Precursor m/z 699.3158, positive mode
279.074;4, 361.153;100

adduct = [2M+Na]+
formula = C20H22N2O3
precursor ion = C40H44N4NaO6+
fragments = 361.153 C20H22N2NaO3+; 279.074 C14H12N2NaO3+
groups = amide, benzene ring
smiles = NC(=O)c1ccccc1NC(=O)c1cccc(OC2CCCCC2)c1
instrument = Bruker timsTOF Pro 2
collision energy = 60 eV
ccs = 268.7
